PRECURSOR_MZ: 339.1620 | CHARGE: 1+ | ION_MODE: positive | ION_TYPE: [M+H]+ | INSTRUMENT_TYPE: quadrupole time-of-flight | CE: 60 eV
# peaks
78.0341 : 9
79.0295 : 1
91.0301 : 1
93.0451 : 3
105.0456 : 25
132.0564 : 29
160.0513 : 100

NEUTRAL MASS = 338.1543
PRECURSOR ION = C19H20FN4O+
FRAGMENTS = 160.0513 C8H6N3O+; 78.0341 C5H4N+
FORMULA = C19H19FN4O
RDBE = 12
GROUPS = amide; benzene ring; pyrrolidine; pyrazole; pyrimidine; aryl fluoride
SMILES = c1(CC2CCCN2C(=O)c2cnn3ccc(C)nc23)cccc(F)c1
